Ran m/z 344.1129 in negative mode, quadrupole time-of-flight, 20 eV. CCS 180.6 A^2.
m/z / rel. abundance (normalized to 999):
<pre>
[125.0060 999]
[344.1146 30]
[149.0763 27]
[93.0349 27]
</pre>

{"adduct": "[M-H]-", "neutral_mass": "345.1199", "candidate_formulas": "C19H20FNO2S (+0.9 ppm), C10H23N3O8S (-1.2 ppm), C16H21F2NO3S (-2.4 ppm), C12H20F4N3O2P (-8.0 ppm); 68 CHNOPSFCl formulas within 10 ppm", "formula": "C19H20FNO2S", "precursor_ion": "C19H19FNO2S-", "fragments": "125.0060 C6H5OS-", "groups": "amide; benzene ring; aryl fluoride", "smiles": "O=C(NCCS(=O)c1ccccc1)C1(c2cccc(F)c2)CCC1"}
